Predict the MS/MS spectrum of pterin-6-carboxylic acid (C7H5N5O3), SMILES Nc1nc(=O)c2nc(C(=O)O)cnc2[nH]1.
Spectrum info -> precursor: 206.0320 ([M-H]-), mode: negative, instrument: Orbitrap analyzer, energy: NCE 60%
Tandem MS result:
+++ (30-100%):
92.025; 119.036
++ (5-30%):
41.014; 41.998; 65.014; 65.998; 120.020; 162.042
